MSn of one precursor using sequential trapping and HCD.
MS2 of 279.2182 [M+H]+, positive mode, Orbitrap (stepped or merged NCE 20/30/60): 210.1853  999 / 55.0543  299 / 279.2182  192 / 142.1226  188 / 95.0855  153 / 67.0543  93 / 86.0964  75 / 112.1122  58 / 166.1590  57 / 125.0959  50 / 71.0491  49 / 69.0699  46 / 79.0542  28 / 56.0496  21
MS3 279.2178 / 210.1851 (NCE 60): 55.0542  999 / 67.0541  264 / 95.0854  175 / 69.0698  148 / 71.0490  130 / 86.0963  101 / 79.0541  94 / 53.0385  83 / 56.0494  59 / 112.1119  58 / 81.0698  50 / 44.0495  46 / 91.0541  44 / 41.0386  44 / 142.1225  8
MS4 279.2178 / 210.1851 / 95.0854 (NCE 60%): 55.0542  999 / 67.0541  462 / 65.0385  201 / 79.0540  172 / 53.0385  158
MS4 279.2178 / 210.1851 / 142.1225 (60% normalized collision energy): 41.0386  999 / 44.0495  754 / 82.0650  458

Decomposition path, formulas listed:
C15H27N4O+, minus C2H3N3 gives C13H24NO+, minus C6H13NO gives C7H11+
C15H27N4O+, minus C2H3N3 gives C13H24NO+, minus C5H8 gives C8H16NO+
FORMULA: C15H26N4O
SMILES: CC(NC1CCOC2(CCC2)C1)C(C)(C)n1cncn1
